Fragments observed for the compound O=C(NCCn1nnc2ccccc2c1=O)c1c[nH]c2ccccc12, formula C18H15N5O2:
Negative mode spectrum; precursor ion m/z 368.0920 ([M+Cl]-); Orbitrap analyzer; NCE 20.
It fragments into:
+++ (> 30 %)	332.1143 [C18H14N5O2-]
++ (5–30 %)	146.0349 185.0717 [C11H9N2O-]
